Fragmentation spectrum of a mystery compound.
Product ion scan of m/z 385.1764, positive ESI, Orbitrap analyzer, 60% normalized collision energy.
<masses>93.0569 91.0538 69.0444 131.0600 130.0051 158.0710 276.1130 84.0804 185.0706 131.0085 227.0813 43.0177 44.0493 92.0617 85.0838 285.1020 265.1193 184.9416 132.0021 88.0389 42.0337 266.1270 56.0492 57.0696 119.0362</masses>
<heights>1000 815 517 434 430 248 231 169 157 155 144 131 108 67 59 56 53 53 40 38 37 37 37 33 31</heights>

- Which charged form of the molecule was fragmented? [M+H]+
- Which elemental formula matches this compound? C22H20N6O
- Write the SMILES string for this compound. Cc1nc(Nc2ccc(NC(=O)Cc3ccccc3)cc2)cc(-n2ccnc2)n1
